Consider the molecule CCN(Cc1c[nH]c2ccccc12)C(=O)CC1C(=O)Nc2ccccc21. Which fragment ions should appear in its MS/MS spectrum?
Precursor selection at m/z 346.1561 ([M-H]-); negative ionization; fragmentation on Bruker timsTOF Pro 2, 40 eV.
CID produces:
m/z  INTENSITY
131.0393  8
144.0476  44
146.0608  100
217.0979  9
